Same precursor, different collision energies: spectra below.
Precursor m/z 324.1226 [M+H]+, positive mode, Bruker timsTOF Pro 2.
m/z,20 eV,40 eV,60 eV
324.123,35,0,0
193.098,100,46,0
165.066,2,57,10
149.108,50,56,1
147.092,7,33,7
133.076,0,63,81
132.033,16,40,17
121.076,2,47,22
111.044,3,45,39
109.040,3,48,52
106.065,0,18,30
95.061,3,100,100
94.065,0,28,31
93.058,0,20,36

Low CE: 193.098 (C10H13N2O2+) most intense. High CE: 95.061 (C5H7N2+) most intense.
Major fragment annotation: 193.098 C10H13N2O2+, 165.066 C8H9N2O2+, 149.108 C9H13N2+, 147.092 C9H11N2+, 133.076 C8H9N2+, 132.033 C4H7ClN3+, 121.076 C7H9N2+, 111.044 C6H7O2+. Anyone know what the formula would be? C14H18ClN5O2. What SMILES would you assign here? Cc1n[nH]c(NC(=O)C2CCCOC2c2ccnn2C)c1Cl.
